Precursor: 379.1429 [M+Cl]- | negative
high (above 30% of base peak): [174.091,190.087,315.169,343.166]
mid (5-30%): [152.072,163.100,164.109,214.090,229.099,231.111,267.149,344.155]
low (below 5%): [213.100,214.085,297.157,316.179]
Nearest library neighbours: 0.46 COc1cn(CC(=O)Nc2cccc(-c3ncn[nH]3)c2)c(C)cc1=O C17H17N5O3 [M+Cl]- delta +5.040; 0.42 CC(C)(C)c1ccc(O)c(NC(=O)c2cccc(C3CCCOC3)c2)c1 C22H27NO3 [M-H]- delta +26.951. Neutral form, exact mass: 344.1736. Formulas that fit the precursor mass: C19H24N2O4 (-0.3 ppm), C13H30Cl2N4O2 (-3.1 ppm), C20H25FN2S (+3.6 ppm); 51 CHNOPSFCl formulas within 10 ppm. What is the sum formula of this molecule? C19H24N2O4. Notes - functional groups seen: amide, phenol, benzene ring. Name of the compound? N-(3-tert-butyl-2-hydroxyphenyl)-2-(oxan-4-yl)-1,3-oxazole-4-carboxamide. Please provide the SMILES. CC(C)(C)c1cccc(NC(=O)c2coc(C3CCOCC3)n2)c1O. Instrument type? Bruker timsTOF Pro 2. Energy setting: 40 eV. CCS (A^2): 214.2.
